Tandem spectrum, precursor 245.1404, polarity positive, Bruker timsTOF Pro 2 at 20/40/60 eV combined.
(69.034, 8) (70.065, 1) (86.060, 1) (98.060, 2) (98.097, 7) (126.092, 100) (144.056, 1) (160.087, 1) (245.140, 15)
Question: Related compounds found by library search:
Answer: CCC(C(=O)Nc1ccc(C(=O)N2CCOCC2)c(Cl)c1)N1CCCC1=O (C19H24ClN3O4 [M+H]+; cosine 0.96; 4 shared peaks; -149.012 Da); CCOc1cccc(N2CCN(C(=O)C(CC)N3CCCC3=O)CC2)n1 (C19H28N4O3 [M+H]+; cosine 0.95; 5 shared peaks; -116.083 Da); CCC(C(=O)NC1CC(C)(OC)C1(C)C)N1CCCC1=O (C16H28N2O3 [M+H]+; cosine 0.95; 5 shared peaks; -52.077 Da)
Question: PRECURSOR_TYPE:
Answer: [M+H]+
Question: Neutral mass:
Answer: 244.1324
Question: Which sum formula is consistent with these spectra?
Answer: C13H16N4O
Question: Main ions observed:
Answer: 126.092 C7H12NO+; 98.097 C6H12N+; 69.034 C4H5O+
Question: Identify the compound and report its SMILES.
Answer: CC(CN1CCCC1=O)Nc1ccc(C#N)nc1
